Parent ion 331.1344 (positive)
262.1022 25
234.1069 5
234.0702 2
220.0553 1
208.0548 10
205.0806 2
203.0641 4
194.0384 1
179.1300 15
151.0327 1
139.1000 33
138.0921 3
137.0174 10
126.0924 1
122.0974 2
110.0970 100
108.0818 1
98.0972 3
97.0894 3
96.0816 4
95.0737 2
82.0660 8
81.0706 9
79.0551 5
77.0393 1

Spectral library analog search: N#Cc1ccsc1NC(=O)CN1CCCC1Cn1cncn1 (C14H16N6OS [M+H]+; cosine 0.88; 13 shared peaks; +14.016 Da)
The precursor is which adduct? [M+H]+
Suggest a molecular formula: C15H18N6OS
Canonical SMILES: N#Cc1ccsc1NC(=O)CN1CCCCC1Cn1cncn1
MS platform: Bruker timsTOF Pro 2
Energy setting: 40 eV
Collision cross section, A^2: 174.6
